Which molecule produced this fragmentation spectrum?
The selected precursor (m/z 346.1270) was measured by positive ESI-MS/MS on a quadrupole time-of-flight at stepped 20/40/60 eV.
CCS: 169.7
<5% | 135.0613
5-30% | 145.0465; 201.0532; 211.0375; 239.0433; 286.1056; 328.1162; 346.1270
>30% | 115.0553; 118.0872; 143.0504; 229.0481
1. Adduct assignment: [M+H]+
2. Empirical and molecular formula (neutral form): C16H18F3NO4
3. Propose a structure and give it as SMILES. CCN(CCC(=O)O)C(=O)C1CC1c1ccccc1OC(F)(F)F
